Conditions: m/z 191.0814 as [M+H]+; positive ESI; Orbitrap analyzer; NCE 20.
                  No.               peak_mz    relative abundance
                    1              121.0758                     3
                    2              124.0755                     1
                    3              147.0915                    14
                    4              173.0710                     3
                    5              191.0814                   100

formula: C10H10N2O2
smiles: c1cc(C)n2nc(C)c(C(=O)O)c2c1
